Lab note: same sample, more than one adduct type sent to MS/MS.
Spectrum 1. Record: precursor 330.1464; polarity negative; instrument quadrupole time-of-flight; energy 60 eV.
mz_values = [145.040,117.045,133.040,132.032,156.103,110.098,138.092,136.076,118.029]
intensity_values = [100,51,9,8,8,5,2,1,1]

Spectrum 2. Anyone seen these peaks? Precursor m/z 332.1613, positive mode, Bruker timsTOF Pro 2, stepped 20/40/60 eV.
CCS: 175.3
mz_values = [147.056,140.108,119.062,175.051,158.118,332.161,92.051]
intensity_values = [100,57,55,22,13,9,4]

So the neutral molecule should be 331.1537 from 330.1464 as [M-H]-; 331.1540 from 332.1613 as [M+H]+.
Formula: C17H21N3O4
Fragments: from the [M+H]+ precursor, 175.051 C9H7N2O2+, 158.118 C8H16NO2+, 147.056 C8H7N2O+, 140.108 C8H14NO+, 119.062 C7H7N2+
Name: 3-{1-[2-(2-oxo-2,3-dihydro-1H-1,3-benzodiazol-1-yl)acetyl]piperidin-2-yl}propanoic acid
Smiles: C(CC(=O)O)C1CCCCN1C(=O)Cn1c(=O)[nH]c2ccccc21
